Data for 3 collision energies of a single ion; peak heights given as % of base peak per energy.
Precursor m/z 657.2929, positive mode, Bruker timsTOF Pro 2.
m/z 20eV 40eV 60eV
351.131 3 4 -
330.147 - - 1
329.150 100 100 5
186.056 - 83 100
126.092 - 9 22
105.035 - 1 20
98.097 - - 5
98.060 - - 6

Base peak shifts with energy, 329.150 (C18H21N2O4+) first, then 186.056 (C11H8NO2+) at the top of the ramp.
Selected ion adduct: [2M+H]+. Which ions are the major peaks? 329.150 C18H21N2O4+; 186.056 C11H8NO2+; 126.092 C7H12NO+. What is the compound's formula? C18H20N2O4. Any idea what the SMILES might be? CCN1CC(COC(=O)c2c(C)noc2-c2ccccc2)CC1=O. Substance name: (1-ethyl-5-oxopyrrolidin-3-yl)methyl 3-methyl-5-phenyl-1,2-oxazole-4-carboxylate.
